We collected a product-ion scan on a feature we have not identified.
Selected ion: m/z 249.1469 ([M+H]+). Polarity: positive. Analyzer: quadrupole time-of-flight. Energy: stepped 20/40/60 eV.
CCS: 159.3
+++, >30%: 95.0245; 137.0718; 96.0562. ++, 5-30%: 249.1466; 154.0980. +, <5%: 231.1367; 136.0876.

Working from [M+H]+: M = 249.1469 - 1.0073 = 248.1396 Da.
Candidates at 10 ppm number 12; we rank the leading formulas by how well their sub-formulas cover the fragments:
C11H16N6O +4.3 ppm, 100%
C8H17FN6O2 -0.3 ppm, 62%
C15H20O3 -6.5 ppm, 23%
Note: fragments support C11H16N6O best. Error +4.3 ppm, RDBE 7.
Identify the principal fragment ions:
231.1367 C11H15N6+, loss of water (H2O)
154.0980 C7H12N3O+, loss of C4H5N3
137.0718 C7H9N2O+, loss of C4H8N4
96.0562 C4H6N3+, loss of C7H11N3O
95.0245 C4H3N2O+, loss of C7H14N4
The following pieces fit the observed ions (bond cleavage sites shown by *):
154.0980 *NC(=O)c1ccn(C(C)C)n1
137.0718 *C(=O)c1ccn(C(C)C)n1
96.0562 *C(C)c1nc[nH]n1
95.0245 *C(=O)c1ccn(*)n1
Identification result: 1-(propan-2-yl)-N-[1-(1H-1,2,4-triazol-3-yl)ethyl]-1H-pyrazole-3-carboxamide (C11H16N6O) with SMILES O=C(NC(C)c1nc[nH]n1)c1ccn(C(C)C)n1.
